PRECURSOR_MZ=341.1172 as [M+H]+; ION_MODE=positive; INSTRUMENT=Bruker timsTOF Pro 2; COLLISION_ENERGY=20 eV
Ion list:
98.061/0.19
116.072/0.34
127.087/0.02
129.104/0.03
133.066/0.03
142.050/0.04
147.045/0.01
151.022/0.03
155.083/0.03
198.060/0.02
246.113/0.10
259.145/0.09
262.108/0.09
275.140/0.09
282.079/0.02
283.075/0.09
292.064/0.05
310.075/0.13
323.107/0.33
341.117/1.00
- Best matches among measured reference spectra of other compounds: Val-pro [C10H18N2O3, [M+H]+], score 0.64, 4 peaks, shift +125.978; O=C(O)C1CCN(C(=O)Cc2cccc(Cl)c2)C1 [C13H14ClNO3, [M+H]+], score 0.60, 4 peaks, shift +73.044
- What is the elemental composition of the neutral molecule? C15H20N2O5S
- Label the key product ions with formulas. 323.107 C15H19N2O4S+, 116.072 C5H10NO2+, 98.061 C5H8NO+
- Give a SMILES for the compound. CNS(=O)(=O)c1ccc(CCC(=O)N2CCC(C(=O)O)C2)cc1
